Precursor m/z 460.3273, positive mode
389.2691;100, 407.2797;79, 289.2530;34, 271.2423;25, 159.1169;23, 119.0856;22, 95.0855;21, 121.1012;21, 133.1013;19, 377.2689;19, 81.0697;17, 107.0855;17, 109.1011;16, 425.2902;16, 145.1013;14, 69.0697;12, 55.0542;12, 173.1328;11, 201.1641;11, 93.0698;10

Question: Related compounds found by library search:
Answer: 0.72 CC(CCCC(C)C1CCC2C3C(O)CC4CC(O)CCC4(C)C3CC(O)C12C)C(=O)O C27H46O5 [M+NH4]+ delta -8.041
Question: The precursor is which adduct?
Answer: [M+NH4]+
Question: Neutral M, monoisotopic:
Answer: 442.2931
Question: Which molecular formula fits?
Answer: C24H42O7
Question: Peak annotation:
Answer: 407.2797 C24H39O5+, 389.2691 C24H37O4+, 289.2530 C20H33O+
Question: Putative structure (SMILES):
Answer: CC(CCOC(=O)CCC(=O)O)CCC1(C)C(C)CCC2(C)C1CC(O)C(O)C2(C)O
Question: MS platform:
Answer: Orbitrap ID-X, MSn scans merged into one pseudo-MS2
Question: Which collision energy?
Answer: merged NCE 15/20/40/60
